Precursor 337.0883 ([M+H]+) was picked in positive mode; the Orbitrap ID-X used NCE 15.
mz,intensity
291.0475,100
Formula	C20H16O3S
Neutral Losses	C2H6O (ethanol) to 291.0475
Groups	ester; benzene ring
Smiles	CCOC(=O)c1c(-c2ccccc2)cc(-c2ccccc2)sc1=O
Name	ethyl 2-oxo-4,6-diphenyl-2H-thiopyran-3-carboxylate
